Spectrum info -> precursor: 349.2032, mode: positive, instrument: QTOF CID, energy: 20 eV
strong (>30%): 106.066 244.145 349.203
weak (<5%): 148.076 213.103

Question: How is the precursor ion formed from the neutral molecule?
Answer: [M+H]+
Question: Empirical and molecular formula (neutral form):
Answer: C21H24N4O
Question: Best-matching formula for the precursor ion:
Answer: C21H25N4O+
Question: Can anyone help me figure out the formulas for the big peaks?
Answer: 244.145 C14H18N3O+, 213.103 C13H13N2O+, 106.066 C7H8N+
Question: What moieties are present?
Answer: amide; benzene ring; pyridine; pyrazole
Question: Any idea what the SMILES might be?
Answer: c1(CCN(C)C(=O)c2cccc(Cn3nc(C)cc3C)c2)ccncc1
